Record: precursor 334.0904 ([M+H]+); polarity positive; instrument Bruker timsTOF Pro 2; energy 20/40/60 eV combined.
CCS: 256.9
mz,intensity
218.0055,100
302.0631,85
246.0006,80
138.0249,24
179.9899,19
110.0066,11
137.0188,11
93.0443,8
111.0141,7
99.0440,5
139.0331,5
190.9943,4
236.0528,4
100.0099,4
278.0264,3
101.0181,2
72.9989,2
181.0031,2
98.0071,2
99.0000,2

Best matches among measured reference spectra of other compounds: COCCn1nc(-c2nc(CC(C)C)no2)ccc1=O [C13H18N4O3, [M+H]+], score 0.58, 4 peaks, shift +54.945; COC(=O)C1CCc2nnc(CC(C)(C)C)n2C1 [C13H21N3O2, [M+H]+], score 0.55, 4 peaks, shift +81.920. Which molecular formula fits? C12H19N3O4S2. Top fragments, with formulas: 302.0631 C11H16N3O3S2+; 246.0006 C7H8N3O3S2+; 218.0055 C6H8N3O2S2+. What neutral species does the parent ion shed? CH4O (methanol) to 302.0631. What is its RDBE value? 5. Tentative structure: COC1CC1C(=O)Nc1ncc(S(=O)(=O)NC(C)(C)C)s1.
